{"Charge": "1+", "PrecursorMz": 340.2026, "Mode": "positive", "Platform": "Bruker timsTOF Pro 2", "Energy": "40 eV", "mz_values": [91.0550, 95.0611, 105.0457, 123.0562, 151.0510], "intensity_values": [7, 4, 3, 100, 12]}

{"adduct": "[M+H]+", "candidate_formulas": "C15H28F3N3S (-0.8 ppm), C20H25N3O2 (+1.9 ppm), C10H26FN9OS (-3.5 ppm), C15H25F4N3O (+5.7 ppm), C16H21N9 (+9.8 ppm); 29 CHNOPSFCl formulas within 10 ppm", "formula": "C20H25N3O2", "precursor_ion": "C20H26N3O2+", "diagnostic_ions": "91.0550 = benzyl/tropylium", "name": "N-[(1-benzylcyclopentyl)methyl]-2-(3-methyl-6-oxo-1,6-dihydropyridazin-1-yl)acetamide", "smiles": "Cc1ccc(=O)n(CC(=O)NCC2(Cc3ccccc3)CCCC2)n1"}
